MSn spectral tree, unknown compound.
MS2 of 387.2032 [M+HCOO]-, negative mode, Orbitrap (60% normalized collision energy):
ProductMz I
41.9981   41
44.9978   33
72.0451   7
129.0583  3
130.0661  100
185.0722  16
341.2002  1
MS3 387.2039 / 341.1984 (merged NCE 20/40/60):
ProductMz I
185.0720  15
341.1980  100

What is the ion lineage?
C20H27N4O4-, minus CH2O2 gives C19H25N4O2-
Composition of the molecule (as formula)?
C19H26N4O2
Structure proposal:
O=C(C)N(C)C1CCN(C(=O)NCCc2cccc3[nH]ccc23)CC1
